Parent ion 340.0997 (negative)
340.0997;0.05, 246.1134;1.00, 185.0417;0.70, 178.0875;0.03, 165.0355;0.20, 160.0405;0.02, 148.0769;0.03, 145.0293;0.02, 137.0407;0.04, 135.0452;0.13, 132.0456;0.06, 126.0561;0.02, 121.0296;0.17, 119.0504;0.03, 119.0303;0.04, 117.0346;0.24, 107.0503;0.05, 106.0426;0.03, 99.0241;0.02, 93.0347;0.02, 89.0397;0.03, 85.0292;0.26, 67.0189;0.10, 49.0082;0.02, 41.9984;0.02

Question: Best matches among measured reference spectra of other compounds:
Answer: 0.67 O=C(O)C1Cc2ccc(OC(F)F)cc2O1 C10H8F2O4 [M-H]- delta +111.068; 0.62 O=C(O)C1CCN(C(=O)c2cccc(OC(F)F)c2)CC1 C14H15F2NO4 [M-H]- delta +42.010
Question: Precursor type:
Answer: [M-H]-
Question: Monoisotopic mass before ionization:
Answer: 341.1075
Question: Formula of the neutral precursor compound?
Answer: C16H17F2NO5
Question: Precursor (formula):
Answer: C16H16F2NO5-
Question: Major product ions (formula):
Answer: 246.1134 C14H16NO3-, 185.0417 C9H7F2O2-, 165.0355 C9H6FO2-, 135.0452 C8H7O2-, 121.0296 C7H5O2-, 117.0346 C8H5O-, 85.0292 C4H5O2-, 67.0189 C4H3O-
Question: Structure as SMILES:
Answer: C1(C(=O)O)(C(=O)N2CCOC(c3cccc(OC(F)F)c3)C2)CC1
Question: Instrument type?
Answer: Orbitrap ID-X, MSn scans merged into one pseudo-MS2
Question: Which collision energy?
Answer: merged NCE 20/30/40/60
